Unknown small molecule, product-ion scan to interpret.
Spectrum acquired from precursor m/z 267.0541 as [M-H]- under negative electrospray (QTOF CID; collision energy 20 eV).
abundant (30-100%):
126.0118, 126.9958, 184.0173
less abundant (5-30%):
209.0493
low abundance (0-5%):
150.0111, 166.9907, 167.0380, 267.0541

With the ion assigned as [M-H]-, the free molecule has mass 267.0541 + 1.0073 = 268.0614.
Accurate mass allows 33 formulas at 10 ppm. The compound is C12H13ClN2O3 (-0.3 ppm, 7 rings plus double bonds).
Subformula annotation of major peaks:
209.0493 C10H10ClN2O-, loss of C2H2O2
184.0173 C8H7ClNO2-, loss of C4H5NO
126.9958 C6H4ClO-, loss of C6H8N2O2
Observed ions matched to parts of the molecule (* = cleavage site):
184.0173 *NC(=O)COc1ccc(Cl)cc1
126.9958 *Oc1ccc(Cl)cc1
Confirmed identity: 2-(4-chlorophenoxy)-N-(5-oxopyrrolidin-3-yl)acetamide, C12H13ClN2O3, O=C1CC(NC(=O)COc2ccc(Cl)cc2)CN1
Stereochemistry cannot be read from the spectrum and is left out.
